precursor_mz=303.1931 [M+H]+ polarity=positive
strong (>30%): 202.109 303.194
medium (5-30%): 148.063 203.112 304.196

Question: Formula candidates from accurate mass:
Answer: C15H22N6O (+1.0 ppm), C20H24F2 (+4.0 ppm), C9H24F2N6O3 (-6.5 ppm); 16 CHNOPSFCl formulas within 10 ppm
Question: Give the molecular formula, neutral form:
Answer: C15H22N6O
Question: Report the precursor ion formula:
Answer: C15H23N6O+
Question: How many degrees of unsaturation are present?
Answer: 8
Question: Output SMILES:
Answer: c1nc(N2CCC(NC3CCOCC3)CC2)c2[nH]cnc2n1
Question: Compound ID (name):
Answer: N-(oxan-4-yl)-1-(7H-purin-6-yl)piperidin-4-amine
Question: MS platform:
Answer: Bruker timsTOF Pro 2
Question: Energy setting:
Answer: 20 eV
Question: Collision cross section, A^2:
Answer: 173.9
